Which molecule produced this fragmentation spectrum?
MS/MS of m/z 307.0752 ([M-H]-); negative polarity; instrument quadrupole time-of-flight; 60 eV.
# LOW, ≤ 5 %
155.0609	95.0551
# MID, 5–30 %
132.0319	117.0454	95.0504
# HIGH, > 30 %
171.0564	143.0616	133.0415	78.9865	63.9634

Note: [M-H]- assumed; M = 307.0752 + 1.0073 = 308.0825 Da.
Filtering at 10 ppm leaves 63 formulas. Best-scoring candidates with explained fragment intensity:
C10H20F3O3PS +0.6 ppm, 97%
C8H17N6O3PS +1.4 ppm, 100%
C14H16N2O4S -2.0 ppm, 100%
Coverage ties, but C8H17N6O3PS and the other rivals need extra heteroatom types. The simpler C14H16N2O4S is right (-2.0 ppm; RDBE 8).
Given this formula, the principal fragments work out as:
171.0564 C10H7N2O-, loss of C4H8O3S
155.0609 C10H7N2-, loss of C4H8O4S
133.0415 C7H5N2O-, loss of C7H10O3S
117.0454 C7H5N2-, loss of C7H10O4S
95.0504 C6H7O-, loss of C8H8N2O3S
78.9865 CH3O2S-, loss of C13H12N2O2
63.9634 O2S-, loss of C14H15N2O2
Q: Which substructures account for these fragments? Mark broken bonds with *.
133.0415 *Nc1ccccc1NC(*)=O
95.0504 *c1ccc(CC)o1
78.9865 *S(C)(=O)=O
The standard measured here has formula C14H16N2O4S and structure CCc1ccc(C(=O)Nc2ccccc2NS(C)(=O)=O)o1.
